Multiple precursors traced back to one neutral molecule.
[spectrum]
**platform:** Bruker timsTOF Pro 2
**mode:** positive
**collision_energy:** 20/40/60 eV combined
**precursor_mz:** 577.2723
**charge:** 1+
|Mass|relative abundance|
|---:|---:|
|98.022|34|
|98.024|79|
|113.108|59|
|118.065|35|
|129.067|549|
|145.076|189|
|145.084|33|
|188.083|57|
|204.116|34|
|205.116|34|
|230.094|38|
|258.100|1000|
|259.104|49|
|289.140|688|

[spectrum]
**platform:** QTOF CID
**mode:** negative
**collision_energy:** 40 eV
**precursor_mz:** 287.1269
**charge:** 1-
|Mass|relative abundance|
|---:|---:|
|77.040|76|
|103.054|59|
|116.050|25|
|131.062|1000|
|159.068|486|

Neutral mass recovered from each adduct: 288.1325 from 577.2723 as [2M+H]+; 288.1342 from 287.1269 as [M-H]-.
{"formula": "C13H16N6O2", "fragments": "from the [M-H]- precursor, 159.068 C8H7N4-; 77.040 C6H5-", "smiles": "C(=O)(NC)NC(=O)CCn1nnc(-c2ccccc2C)n1"}
